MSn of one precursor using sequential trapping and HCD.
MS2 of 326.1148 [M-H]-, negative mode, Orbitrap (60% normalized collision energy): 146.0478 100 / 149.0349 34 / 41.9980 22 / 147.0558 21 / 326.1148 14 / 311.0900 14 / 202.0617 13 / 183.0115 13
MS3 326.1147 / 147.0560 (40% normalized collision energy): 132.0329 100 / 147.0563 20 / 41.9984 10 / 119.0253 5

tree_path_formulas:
C17H16N3O4-, minus C9H9NO3 gives C8H7N2O-
{"formula": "C17H17N3O4", "smiles": "Cn1c(=O)[nH]c2ccc(C(=O)N3CCOC(c4ccco4)C3)cc21"}
